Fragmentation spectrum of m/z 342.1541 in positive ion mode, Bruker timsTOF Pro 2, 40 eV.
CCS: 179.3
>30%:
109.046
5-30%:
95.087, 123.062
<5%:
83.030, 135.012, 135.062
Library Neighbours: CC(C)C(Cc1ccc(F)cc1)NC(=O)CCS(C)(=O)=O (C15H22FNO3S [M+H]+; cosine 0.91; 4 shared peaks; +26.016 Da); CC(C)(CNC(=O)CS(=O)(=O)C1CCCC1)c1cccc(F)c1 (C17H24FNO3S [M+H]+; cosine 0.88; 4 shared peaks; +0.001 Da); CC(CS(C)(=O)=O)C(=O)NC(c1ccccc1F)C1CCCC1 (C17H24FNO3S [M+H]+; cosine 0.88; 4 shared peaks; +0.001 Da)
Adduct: [M+H]+
Neutral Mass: 341.1461
Formula: C17H24FNO3S
Fragments: 135.062 C9H8F+; 123.062 C8H8F+; 109.046 C7H6F+; 95.087 C7H11+
Diagnostic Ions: 109.046 = fluorobenzyl
Rdbe: 6
Smiles: CCS(=O)(=O)CC(=O)NCC1(c2ccc(F)cc2)CCCCC1
